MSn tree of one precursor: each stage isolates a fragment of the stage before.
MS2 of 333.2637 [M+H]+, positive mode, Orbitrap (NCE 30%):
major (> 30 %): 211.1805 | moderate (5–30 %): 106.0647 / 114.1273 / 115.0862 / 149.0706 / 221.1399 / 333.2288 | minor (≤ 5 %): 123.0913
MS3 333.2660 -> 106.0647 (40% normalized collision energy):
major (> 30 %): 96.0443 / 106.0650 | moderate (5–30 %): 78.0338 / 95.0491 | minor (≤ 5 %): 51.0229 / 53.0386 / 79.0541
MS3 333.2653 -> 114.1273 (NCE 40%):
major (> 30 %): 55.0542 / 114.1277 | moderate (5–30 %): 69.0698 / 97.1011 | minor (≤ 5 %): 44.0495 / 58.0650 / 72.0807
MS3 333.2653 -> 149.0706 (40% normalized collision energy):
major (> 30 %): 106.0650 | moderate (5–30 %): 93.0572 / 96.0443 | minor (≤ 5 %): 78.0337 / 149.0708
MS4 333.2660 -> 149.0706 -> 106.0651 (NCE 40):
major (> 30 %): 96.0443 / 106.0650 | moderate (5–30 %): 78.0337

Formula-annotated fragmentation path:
C19H33N4O+ -(C12H25N3O)-> C7H8N+
C19H33N4O+ -(C12H17N3O)-> C7H16N+
C19H33N4O+ -(C11H24N2)-> C8H9N2O+ -(CHNO)-> C7H8N+
State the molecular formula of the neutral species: C19H32N4O. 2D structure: CC1CC(C)CN(C(C)(C)CNC(=O)NCCc2ccccn2)C1.
